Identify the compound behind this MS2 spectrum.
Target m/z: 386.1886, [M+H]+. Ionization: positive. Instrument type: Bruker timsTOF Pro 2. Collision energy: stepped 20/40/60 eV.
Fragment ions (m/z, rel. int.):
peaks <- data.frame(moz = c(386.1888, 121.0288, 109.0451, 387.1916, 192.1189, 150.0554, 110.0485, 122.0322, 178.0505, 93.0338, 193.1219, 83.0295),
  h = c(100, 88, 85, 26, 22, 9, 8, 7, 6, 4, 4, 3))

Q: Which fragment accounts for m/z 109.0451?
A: C7H6F+
Q: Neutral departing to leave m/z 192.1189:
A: C9H10N2O3
Q: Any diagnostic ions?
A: 109.0451 = fluorobenzyl
Q: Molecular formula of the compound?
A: C21H24FN3O3
Q: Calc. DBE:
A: 11
Q: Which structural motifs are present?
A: amide, tertiary amine, benzene ring, piperidine, aryl fluoride
Q: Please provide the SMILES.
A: NC(=O)COc1ccccc1C(=O)NC1CCN(Cc2ccc(F)cc2)CC1
